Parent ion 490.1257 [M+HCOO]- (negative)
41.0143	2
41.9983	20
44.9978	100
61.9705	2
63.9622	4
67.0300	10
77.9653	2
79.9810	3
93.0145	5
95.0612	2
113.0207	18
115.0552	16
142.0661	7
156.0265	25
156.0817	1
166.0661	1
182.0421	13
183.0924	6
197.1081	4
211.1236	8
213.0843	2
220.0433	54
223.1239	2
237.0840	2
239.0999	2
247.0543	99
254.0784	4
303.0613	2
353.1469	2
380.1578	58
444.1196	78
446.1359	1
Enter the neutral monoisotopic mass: 445.1272. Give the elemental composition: C22H21F2N3O3S. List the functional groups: amide; sulfonamide; benzene ring; aryl fluoride. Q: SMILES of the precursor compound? CC1=C(c2ccccc2)S(=O)(=O)N=C1N1CCCN(C(=O)c2cc(F)cc(F)c2)CC1. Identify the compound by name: (3,5-DIFLUOROPHENYL)[4-(4-METHYL-1,1-DIOXIDO-5-PHENYL-3-ISOTHIAZOLYL)-1,4-DIAZEPAN-1-YL]METHANONE. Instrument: Orbitrap ID-X, MSn scans merged into one pseudo-MS2. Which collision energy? stepped or merged NCE 15/20/40/60.
